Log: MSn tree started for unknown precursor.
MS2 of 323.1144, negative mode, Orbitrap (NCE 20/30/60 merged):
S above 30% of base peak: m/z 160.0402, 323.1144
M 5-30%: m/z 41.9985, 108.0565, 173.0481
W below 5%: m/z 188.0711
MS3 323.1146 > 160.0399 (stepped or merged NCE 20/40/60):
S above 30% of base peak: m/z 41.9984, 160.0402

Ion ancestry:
C17H15N4O3- -(C8H9N3O)-> C9H6NO2-
Question: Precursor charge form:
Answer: [M-H]-
Question: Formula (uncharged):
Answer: C17H16N4O3
Question: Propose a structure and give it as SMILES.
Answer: c1(C)ccc2c(c1)C(=O)N(C(C)C(=O)Nc1ccnc(C)n1)C2=O
